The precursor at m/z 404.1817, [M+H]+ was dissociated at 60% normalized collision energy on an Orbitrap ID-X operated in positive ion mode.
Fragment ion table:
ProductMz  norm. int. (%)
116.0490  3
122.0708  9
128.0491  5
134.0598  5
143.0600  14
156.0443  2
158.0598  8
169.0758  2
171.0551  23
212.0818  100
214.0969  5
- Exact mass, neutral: 403.1757
- Which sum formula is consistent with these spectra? C21H21N7O2
- Report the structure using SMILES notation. Cc1nnc(-c2ccc3ccn(CC(=O)N4CCN(c5ncccn5)CC4)c3c2)o1
- Putative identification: 2-[6-(5-METHYL-1,3,4-OXADIAZOL-2-YL)-1H-INDOL-1-YL]-1-[4-(PYRIMIDIN-2-YL)PIPERAZIN-1-YL]ETHAN-1-ONE
